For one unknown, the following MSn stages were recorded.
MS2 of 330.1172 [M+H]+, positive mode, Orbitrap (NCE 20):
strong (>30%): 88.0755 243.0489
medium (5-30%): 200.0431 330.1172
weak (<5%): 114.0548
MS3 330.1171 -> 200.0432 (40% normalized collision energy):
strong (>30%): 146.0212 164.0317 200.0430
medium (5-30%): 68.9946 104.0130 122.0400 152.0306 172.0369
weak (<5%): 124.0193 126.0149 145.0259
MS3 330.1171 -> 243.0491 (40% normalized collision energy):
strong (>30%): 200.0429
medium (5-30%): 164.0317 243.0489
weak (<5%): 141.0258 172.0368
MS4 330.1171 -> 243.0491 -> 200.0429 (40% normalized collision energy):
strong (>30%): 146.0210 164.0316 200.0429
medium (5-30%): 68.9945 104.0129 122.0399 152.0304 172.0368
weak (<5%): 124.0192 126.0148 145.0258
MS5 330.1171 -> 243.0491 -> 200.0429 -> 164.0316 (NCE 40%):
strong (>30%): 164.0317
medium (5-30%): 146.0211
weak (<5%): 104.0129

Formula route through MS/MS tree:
C13H15F3N5O2+ -(C5H10N2O2)-> C8H5F3N3+
C13H15F3N5O2+ -(C4H9NO)-> C9H6F3N4O+ -(CHNO)-> C8H5F3N3+
Which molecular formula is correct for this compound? C13H14F3N5O2. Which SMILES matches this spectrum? O=C(NCc1nnc2cc(C(F)(F)F)ccn12)N1CCOCC1.
